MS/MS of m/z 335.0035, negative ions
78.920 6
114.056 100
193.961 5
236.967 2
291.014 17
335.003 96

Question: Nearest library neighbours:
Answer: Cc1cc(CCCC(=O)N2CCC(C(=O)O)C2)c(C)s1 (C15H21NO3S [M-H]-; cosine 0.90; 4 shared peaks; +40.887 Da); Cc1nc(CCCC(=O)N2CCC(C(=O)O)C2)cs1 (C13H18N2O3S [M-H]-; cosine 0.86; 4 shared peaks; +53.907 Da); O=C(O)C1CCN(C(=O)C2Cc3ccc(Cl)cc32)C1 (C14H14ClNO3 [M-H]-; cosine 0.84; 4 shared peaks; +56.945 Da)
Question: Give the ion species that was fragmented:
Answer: [M-H]-
Question: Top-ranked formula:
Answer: C14H13BrN2O3
Question: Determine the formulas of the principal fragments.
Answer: 291.014 C13H12BrN2O-; 193.961 C8H5BrN-; 114.056 C5H8NO2-; 78.920 Br-
Question: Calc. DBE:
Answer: 9
Question: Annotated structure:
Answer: O=C(O)C1CCN(C(=O)c2c[nH]c3ccc(Br)cc23)C1
Question: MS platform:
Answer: Bruker timsTOF Pro 2
Question: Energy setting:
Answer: stepped 20/40/60 eV
Question: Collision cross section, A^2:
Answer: 165.7
